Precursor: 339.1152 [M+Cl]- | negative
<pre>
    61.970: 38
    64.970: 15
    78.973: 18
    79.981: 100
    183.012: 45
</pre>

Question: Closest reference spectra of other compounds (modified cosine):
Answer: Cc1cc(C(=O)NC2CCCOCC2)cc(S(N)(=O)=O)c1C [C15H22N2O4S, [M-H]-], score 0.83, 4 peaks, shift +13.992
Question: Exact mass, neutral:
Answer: 304.1457
Question: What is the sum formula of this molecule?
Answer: C13H24N2O4S
Question: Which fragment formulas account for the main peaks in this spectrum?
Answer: 79.981 H2NO2S-, 78.973 HNO2S-, 64.970 HO2S-, 61.970 NOS-
Question: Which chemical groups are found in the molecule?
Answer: amide; methoxy; sulfonamide; pyrrolidine
Question: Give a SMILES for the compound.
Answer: COCC1(C(=O)N2CC(C)C(CS(N)(=O)=O)C2)CCC1
Question: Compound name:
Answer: rac-[(3R,4R)-1-[1-(methoxymethyl)cyclobutanecarbonyl]-4-methylpyrrolidin-3-yl]methanesulfonamide
Question: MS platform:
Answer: Orbitrap ID-X
Question: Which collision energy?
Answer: 60% (normalized)
